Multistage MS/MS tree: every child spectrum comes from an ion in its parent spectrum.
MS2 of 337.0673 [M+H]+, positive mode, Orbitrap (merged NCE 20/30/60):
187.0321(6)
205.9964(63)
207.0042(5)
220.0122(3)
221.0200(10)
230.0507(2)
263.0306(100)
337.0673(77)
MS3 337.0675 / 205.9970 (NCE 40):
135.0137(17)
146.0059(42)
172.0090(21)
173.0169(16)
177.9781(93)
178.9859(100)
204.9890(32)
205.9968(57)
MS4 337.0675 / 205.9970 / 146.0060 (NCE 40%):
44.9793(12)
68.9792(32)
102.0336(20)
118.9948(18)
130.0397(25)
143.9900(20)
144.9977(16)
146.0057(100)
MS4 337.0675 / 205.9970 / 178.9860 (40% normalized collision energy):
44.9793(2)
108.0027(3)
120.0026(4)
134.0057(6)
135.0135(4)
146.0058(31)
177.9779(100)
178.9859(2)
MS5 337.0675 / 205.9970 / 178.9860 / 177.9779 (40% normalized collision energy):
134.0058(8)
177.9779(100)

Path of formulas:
C15H17N2O3S2+, minus C6H11O3 gives C9H6N2S2+, minus CH2NS gives C8H4NS+
C15H17N2O3S2+, minus C6H11O3 gives C9H6N2S2+, minus CHN gives C8H5NS2+, minus H gives C8H4NS2+
1. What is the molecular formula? C15H16N2O3S2
2. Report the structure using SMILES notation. c1(SCC(C)=O)ncnc2sc3c(c12)C(C(=O)OCC)CC3
3. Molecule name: ethyl 4-[(2-oxopropyl)sulfanyl]-6,7-dihydro-5H-cyclopenta[4,5]thieno[2,3-d]pyrimidine-5-carboxylate
